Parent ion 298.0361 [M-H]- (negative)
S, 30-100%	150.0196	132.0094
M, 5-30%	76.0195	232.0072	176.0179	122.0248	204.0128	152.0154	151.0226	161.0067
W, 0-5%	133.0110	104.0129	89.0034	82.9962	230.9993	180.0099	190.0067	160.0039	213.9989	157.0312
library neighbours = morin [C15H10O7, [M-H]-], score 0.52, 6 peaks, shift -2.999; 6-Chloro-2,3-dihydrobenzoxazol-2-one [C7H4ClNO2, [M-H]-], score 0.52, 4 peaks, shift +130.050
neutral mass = 299.0428
formula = C13H11F2NO3S
fragments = 232.0072 C11H6NO3S-; 204.0128 C10H6NO2S-; 152.0154 C7H3FNO2-
rdbe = 8
smiles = COc1ccc(NC(=O)c2ccsc2)cc1OC(F)F
name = N-[3-(difluoromethoxy)-4-methoxyphenyl]thiophene-3-carboxamide
instrument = Bruker timsTOF Pro 2
collision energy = 60 eV
ccs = 164.7
